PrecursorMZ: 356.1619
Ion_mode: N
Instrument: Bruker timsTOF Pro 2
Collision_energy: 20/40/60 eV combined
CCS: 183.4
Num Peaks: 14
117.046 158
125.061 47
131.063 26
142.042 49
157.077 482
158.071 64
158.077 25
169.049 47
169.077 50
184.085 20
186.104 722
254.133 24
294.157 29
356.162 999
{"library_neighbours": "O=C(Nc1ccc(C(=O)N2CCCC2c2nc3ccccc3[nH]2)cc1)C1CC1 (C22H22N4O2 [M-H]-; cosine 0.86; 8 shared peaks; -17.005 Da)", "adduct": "[M-H]-", "candidate_formulas": "C19H23N3O4 (+0.9 ppm), C18H28ClNO4 (-4.2 ppm), C12H28N3O7P (+7.5 ppm); 55 CHNOPSFCl formulas within 10 ppm", "formula": "C19H23N3O4", "fragments": "157.077 C10H9N2-; 142.042 C8H4N3-; 125.061 C7H9O2-; 117.046 C7H5N2-", "smiles": "O=C(O)CCC1CC(C(=O)N2CCCC2c2nc3ccccc3[nH]2)CO1"}
